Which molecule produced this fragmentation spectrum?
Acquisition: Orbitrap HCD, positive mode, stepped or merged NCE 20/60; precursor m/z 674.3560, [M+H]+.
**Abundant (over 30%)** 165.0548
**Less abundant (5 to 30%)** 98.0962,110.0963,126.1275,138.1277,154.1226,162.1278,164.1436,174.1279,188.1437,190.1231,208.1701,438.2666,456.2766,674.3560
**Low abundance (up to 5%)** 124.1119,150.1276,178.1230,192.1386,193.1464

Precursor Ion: C36H52NO11+
Formula: C36H51NO11
Smiles: COc1ccc(C(=O)OC2CCC3(C)C4CCC5C6(O)CC(O)C7(O)C(CN8CC(C)CCC8C7(C)O)C6(O)CC53OC24O)cc1OC
Name: veratridine
